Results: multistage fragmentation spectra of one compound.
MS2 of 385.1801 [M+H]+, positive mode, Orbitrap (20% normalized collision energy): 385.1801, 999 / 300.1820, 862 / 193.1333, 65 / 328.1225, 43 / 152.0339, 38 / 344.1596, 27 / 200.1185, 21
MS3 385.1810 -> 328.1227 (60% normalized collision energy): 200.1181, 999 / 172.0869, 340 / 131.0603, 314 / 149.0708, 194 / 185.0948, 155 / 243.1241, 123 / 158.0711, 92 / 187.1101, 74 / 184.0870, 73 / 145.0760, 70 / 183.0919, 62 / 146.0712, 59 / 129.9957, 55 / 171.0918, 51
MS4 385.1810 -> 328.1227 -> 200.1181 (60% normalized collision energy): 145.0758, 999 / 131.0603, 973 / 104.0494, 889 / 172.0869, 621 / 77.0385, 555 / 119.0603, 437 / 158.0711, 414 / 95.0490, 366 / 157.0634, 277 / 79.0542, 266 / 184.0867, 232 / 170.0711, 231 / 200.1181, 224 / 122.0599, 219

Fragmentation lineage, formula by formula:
C19H25N6OS+ -(C3H7N)-> C16H18N5OS+ -(C4H4N2OS)-> C12H14N3+
FORMULA	C19H24N6OS
SMILES	CN1CC(c2ccnc(N3CCCC3)n2)C2(C1)CN(C(=O)c1nccs1)C2
